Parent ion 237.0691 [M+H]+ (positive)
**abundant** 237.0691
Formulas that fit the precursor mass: C11H12N2O2S (-0.5 ppm), C10H14ClFO3 (+1.2 ppm), C6H12F4N2OS (+5.0 ppm); 10 CHNOPSFCl formulas within 5 ppm
What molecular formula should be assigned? C11H12N2O2S
MS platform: Orbitrap ID-X
Energy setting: NCE 20%
